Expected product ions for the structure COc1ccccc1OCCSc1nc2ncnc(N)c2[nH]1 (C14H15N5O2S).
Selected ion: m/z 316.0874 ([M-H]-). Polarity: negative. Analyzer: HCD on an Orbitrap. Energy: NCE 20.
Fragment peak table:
big peaks (>30%): 123.0444,192.0340. mid-size peaks (5-30%): 108.0211. small peaks (<5%): 316.0865.
